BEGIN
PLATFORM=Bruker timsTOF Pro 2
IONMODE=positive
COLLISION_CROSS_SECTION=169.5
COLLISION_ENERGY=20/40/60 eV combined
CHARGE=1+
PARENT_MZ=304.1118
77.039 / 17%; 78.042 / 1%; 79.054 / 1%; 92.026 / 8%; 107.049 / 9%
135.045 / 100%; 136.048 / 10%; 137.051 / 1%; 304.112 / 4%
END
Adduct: [M+H]+
Formula: C15H17N3O2S
Smiles: COc1ccc(C(=O)N2CCN(c3nccs3)CC2)cc1
